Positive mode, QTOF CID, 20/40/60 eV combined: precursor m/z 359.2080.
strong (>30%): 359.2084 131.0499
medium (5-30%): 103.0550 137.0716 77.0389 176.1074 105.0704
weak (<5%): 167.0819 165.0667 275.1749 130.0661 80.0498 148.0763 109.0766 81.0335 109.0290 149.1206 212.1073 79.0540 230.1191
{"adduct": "[M+H]+", "neutral_mass": "358.2005", "precursor_ion": "C19H27N4O3+", "formula": "C19H26N4O3", "rdbe": "9", "name": "4-[2-(dimethylamino)ethyl]-N-[4-(3-methyl-1,2,4-oxadiazol-5-yl)oxan-4-yl]benzamide", "smiles": "Cc1noc(C2(NC(=O)c3ccc(CCN(C)C)cc3)CCOCC2)n1"}
